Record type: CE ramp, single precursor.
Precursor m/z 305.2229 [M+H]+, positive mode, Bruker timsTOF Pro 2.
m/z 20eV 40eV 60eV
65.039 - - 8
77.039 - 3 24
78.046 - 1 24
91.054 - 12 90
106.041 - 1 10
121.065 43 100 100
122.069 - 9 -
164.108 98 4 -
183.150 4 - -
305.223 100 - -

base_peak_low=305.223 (C18H29N2O2+); base_peak_high=121.065 (C8H9O+)
Suggest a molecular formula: C18H28N2O2
Which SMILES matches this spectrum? COc1cccc(CN(C)CC(=O)NC2CCCCC2C)c1
Give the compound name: 2-{[(3-methoxyphenyl)methyl](methyl)amino}-N-(2-methylcyclohexyl)acetamide
